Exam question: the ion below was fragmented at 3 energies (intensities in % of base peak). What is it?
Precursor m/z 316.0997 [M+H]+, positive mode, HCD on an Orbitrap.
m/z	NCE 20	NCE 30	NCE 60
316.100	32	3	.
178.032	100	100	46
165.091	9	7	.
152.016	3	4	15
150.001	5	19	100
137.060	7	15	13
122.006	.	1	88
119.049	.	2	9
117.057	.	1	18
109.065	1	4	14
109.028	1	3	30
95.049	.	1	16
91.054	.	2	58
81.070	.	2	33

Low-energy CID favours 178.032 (C9H8NOS+), whereas high-energy CID favours 150.001 (C7H4NOS+).
{"fragments": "178.032 C9H8NOS+; 152.016 C7H6NOS+; 150.001 C7H4NOS+; 137.060 C8H9O2+; 122.006 C6H4NS+; 109.065 C7H9O+; 109.028 C6H5O2+; 95.049 C6H7O+", "formula": "C17H17NO3S", "smiles": "CCOc1ccc(OCCSc2nc3ccccc3o2)cc1"}
